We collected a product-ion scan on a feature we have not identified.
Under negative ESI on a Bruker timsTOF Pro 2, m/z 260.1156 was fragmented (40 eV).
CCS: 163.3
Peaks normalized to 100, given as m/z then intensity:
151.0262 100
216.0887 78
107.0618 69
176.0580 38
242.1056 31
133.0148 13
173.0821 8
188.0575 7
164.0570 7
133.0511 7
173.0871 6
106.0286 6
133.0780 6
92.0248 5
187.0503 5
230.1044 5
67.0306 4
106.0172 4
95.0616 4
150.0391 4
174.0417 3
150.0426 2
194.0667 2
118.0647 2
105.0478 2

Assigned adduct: [M-H]-. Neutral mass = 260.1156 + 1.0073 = 261.1229 Da.
Of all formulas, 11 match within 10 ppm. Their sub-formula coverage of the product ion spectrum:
C12H15N5O2 +1.2 ppm, 98%
C12H23NOS2 +2.9 ppm, 71%
C7H16ClN9 +4.4 ppm, 77%
C11H19NO6 +6.3 ppm, 75%
Under C12H15N5O2, m/z 242.1056 reads as C12H12N5O-; under C7H16ClN9 it has no valid formula.
The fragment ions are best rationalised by C12H15N5O2 (delta +1.2 ppm, RDBE 8).
Main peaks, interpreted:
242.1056 C12H12N5O-, loss of water (H2O)
230.1044 C11H12N5O-, loss of formaldehyde (CH2O)
216.0887 C10H10N5O-, loss of C2H4O
188.0575 C8H6N5O-, loss of C4H8O
176.0580 C7H6N5O-, loss of C5H8O
174.0417 C7H4N5O-, loss of C5H10O
164.0570 C6H6N5O-, loss of C6H8O
133.0148 C5HN4O-, loss of C7H13NO
Annotated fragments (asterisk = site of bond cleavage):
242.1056 *CCN(c1nc(=O)c2cn[nH]c2[nH]1)C1CCCC1*
230.1044 *CN(c1nc(=O)c2cn[nH]c2[nH]1)C1CCCC1*
216.0887 *C1CCCC1N(*)c1nc(=O)c2cn[nH]c2[nH]1
176.0580 *CCN(*)c1nc(=O)c2cn[nH]c2[nH]1
On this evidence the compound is 6-{octahydrocyclopenta[b][1,4]oxazin-4-yl}-1H,4H,7H-pyrazolo[3,4-d]pyrimidin-4-one (C12H15N5O2), SMILES O=c1nc(N2CCOC3CCCC32)[nH]c2[nH]ncc12.
Caveat: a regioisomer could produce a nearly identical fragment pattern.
